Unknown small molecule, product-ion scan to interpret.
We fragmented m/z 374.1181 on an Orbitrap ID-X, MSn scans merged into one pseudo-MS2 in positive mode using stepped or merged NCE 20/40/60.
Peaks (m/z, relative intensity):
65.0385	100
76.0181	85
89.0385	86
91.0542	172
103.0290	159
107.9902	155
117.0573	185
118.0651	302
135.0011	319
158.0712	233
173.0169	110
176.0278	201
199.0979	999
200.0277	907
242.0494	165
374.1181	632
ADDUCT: [M+H]+
FORMULA: C19H15N7S
NAME: N-[5-methyl-2-(3-methylphenyl)-[1,2,4]triazolo[1,5-a]pyrimidin-7-yl]-2,1,3-benzothiadiazol-4-amine
SMILES: c1ccc2nsnc2c1Nc1cc(C)nc2nc(-c3cccc(C)c3)nn12
